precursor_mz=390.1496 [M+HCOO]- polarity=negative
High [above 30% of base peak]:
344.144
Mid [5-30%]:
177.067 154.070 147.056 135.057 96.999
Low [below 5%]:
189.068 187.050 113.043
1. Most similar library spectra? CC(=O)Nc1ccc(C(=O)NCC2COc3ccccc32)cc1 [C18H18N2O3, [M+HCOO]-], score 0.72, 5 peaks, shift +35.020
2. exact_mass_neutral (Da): 345.1511
3. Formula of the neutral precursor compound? C18H23N3O2S
4. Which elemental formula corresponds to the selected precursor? C19H24N3O4S-
5. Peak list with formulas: 344.144 C18H22N3O2S-; 177.067 C9H9N2O2-; 154.070 C8H12NS-; 147.056 C8H7N2O-; 96.999 C4H3NS-
6. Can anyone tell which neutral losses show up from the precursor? CH2O2 (formic acid from the adduct) to 344.144
7. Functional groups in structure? amide; benzene ring; thiazole
8. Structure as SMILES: N(CCc1nc(C(C)(C)C)cs1)C(=O)c1cccc(NC(C)=O)c1
9. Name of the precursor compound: N-[2-(4-tert-butyl-1,3-thiazol-2-yl)ethyl]-3-acetamidobenzamide
10. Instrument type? Bruker timsTOF Pro 2
11. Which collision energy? 20/40/60 eV combined
12. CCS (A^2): 199.8
